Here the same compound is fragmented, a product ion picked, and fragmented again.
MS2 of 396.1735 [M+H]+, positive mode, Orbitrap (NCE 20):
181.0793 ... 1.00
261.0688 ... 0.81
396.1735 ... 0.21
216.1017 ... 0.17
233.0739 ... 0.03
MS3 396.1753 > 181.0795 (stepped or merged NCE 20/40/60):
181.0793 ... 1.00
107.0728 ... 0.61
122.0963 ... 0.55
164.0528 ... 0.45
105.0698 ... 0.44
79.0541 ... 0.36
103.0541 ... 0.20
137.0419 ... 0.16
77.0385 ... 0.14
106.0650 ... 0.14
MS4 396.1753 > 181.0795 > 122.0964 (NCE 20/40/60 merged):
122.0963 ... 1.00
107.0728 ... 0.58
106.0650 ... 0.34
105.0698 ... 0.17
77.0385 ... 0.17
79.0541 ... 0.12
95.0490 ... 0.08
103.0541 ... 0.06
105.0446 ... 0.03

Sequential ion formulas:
C22H26N3O2S+ -(C13H13NO2)-> C9H13N2S+ -(CHNS)-> C8H12N+
{"formula": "C22H25N3O2S", "smiles": "Cc1cc(C)cc(C)c1NC(=O)CC1SC(Nc2ccc(C)c(C)c2)=NC1=O"}
